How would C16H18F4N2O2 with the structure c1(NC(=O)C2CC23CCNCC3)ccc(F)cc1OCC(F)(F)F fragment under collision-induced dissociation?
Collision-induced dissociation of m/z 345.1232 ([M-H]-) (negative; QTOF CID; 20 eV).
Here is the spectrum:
120.0251 15 C7H3FN-
148.0203 68 C8H3FNO-
168.0263 100 C8H4F2NO-
285.1052 3 C16H14FN2O2-
305.1105 13 C16H15F2N2O2-
325.1173 17 C16H16F3N2O2-
345.1235 83 C16H17F4N2O2-
